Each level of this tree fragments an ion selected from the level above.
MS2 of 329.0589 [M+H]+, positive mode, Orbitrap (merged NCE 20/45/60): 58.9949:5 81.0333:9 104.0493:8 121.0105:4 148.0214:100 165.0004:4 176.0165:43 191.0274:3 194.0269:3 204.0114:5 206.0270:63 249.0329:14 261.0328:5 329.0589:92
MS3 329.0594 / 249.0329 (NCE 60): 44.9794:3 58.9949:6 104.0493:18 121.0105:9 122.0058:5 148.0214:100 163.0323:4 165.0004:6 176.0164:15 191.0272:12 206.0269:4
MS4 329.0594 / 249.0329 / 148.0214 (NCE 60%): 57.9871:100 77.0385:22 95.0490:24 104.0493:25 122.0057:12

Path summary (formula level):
C16H13N2O4S+, minus C5H4O gives C11H9N2O3S+, minus C3H3NO3 gives C8H6NS+
Write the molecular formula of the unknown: C16H12N2O4S
Report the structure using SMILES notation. c1cc2c(cc1-c1ncc(C(=O)NCc3ccoc3)s1)OCO2
